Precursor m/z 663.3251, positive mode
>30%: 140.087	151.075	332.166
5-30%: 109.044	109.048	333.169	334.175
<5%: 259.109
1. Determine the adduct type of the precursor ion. [2M+H]+
2. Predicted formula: C19H22FNO3
3. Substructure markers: 109.044 = fluorobenzyl
4. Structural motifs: amide; methoxy; benzene ring; aryl fluoride
5. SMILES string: CN(Cc1ccccc1F)C(=O)CCc1ccc(OC)c(OC)c1
6. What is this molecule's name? 3-(3,4-dimethoxyphenyl)-N-[(2-fluorophenyl)methyl]-N-methylpropanamide
7. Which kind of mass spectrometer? Bruker timsTOF Pro 2
8. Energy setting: 20/40/60 eV combined
9. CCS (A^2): 257.2
